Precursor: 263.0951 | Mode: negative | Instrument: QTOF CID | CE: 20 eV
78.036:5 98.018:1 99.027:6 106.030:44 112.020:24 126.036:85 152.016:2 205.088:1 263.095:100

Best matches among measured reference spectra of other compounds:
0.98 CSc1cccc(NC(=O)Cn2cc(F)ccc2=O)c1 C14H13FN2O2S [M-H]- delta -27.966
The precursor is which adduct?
[M-H]-
Formulas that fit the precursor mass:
C12H13FN4O2 (+0.5 ppm), C13H17N2O2P (-1.5 ppm), C15H20S2 (+6.6 ppm), C10H12F4N4 (+9.7 ppm), C14H16O5 (+9.9 ppm); 22 CHNOPSFCl formulas within 10 ppm
Candidate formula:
C12H13FN4O2
Fragment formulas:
126.036 C6H5FNO-; 112.020 C5H3FNO-; 106.030 C6H4NO-
What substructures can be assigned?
amide, pyridine, pyrazole, aryl fluoride
SMILES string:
Cc1cc(NC(=O)Cn2cc(F)ccc2=O)n(C)n1
